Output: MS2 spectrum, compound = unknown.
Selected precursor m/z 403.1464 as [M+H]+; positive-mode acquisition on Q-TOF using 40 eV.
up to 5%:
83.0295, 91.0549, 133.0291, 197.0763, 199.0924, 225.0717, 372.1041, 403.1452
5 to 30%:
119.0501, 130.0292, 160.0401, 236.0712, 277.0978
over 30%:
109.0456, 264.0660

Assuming [M+H]+, subtracting the adduct gives 403.1464 - 1.0073 = 402.1391 Da for the neutral.
Of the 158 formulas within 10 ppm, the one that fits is C24H19FN2O3 (+2.9 ppm, RDBE 16).
Can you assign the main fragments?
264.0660 C16H10NO3+, loss of C8H10FN
130.0292 C8H4NO+, loss of C16H16FNO2
109.0456 C7H6F+, loss of C17H14N2O3; fluorobenzyl
Candidate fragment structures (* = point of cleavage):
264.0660 *C(=O)c1cccc(CN2C(=O)c3ccccc3C2=O)c1
130.0292 *c1cccc(C(=O)N(*)C)c1
109.0456 *Cc1cccc(F)c1
The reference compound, CN(Cc1cccc(F)c1)C(=O)c1cccc(CN2C(=O)c3ccccc3C2=O)c1, has the formula C24H19FN2O3.
